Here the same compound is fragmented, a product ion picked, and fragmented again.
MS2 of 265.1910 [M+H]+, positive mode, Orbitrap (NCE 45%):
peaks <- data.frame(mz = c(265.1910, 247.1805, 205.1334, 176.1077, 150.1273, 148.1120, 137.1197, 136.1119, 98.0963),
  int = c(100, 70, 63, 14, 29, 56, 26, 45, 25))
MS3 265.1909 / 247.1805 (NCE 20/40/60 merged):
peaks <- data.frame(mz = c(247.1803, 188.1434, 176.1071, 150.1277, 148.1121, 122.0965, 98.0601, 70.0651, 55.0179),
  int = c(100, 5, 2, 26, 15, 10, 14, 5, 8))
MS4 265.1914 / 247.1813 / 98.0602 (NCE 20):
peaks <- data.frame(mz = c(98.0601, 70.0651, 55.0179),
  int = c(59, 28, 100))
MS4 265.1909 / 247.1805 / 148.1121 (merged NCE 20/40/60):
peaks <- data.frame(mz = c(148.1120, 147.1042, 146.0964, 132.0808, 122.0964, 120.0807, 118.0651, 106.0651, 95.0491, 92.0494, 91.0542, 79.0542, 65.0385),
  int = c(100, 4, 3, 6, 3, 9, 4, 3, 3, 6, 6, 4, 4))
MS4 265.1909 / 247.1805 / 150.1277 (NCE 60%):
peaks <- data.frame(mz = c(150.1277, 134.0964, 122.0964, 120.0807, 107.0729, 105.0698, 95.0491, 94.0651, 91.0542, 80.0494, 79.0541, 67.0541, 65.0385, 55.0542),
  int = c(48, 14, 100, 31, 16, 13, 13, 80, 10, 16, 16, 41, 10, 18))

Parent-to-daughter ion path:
C15H25N2O2+, minus H2O gives C15H23N2O+, minus C10H15N gives C5H8NO+
C15H25N2O2+, minus H2O gives C15H23N2O+, minus C5H9NO gives C10H14N+
C15H25N2O2+, minus H2O gives C15H23N2O+, minus C5H7NO gives C10H16N+
1. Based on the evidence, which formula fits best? C15H24N2O2
2. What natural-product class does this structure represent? Alkaloids > Lysine alkaloids
3. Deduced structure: C12CCC[N+]3([O-])CCCC(C4CCCC(=O)N4C1)C23
4. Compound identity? Oxymatrine
